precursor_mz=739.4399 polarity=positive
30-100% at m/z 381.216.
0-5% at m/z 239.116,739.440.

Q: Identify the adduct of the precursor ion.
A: [2M+Na]+
Q: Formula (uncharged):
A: C21H30N2O3
Q: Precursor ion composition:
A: C42H60N4NaO6+
Q: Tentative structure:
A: Cc1cccc2nc(C3CCN(C(=O)CC(O)CC(C)(C)C)CC3)oc12
Q: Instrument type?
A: Bruker timsTOF Pro 2
Q: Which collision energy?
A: 20/40/60 eV combined
Q: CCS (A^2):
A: 273.4
